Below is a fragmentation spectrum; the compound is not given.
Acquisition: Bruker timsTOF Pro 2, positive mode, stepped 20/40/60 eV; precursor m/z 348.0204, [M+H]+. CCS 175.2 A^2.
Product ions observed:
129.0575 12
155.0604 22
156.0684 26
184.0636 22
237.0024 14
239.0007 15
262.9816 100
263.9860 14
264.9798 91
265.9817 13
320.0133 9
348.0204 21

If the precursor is [M+H]+, then M = 348.0204 - 1.0073 = 347.0131 Da.
Elemental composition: C12H10BrN7O, +0.3 ppm, RDBE 11.
Observed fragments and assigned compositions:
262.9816 C11H8BrN2O+, loss of CH3N5
237.0024 C10H10BrN2+, loss of C2HN5O
156.0684 C10H8N2+, loss of C2H3BrN5O
155.0604 C10H7N2+, loss of C2H4BrN5O
Q: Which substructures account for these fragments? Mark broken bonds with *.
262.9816 *C(=O)c1cnn(-c2cccc(Br)c2)c1C
237.0024 *c1cnn(-c2cccc(Br)c2)c1C
156.0684 *c1cccc(-n2ncc(*)c2C)c1
155.0604 *c1cccc(-n2ncc(*)c2C)c1
The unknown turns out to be 1-(3-bromophenyl)-5-methyl-N-(1H-1,2,3,4-tetrazol-5-yl)-1H-pyrazole-4-carboxamide; its formula is C12H10BrN7O and its SMILES is Cc1c(C(=O)Nc2nnn[nH]2)cnn1-c1cccc(Br)c1.
